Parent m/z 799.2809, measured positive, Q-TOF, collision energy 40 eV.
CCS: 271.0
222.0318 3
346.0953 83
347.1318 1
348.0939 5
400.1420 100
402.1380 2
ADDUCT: [2M+H]+
FORMULA: C21H22ClN3O3
FRAGMENTS: 400.1420 C21H23ClN3O3+; 346.0953 C17H17ClN3O3+; 222.0318 C11H9ClNO2+
SMILES: Clc1ccc(N2CCCC2=O)cc1C(=O)NCc1ccnc(OCC2CC2)c1
NAME: 2-chloro-N-{[2-(cyclopropylmethoxy)pyridin-4-yl]methyl}-5-(2-oxopyrrolidin-1-yl)benzamide
